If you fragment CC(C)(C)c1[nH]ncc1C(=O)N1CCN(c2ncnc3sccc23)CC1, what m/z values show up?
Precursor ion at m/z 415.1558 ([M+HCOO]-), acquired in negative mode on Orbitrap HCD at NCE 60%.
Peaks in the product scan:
strong (>30%): 219.0702 150.0125 123.0922
medium (5-30%): 176.0282 369.1499 192.1136 44.9977 164.0281
weak (<5%): 149.0173 135.0017 176.0822 65.9980
